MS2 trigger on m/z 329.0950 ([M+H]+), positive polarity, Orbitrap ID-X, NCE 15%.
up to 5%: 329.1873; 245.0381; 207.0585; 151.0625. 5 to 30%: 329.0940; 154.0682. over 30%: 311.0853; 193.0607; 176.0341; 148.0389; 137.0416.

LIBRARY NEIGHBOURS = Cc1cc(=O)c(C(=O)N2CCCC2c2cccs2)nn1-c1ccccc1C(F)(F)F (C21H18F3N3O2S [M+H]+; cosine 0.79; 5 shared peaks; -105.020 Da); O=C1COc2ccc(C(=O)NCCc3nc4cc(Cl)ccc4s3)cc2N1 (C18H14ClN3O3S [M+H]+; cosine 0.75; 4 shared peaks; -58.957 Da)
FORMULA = C17H16N2O3S
SMILES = O=C(Cn1c(=O)oc2ccccc21)NCC1(c2ccsc2)CC1
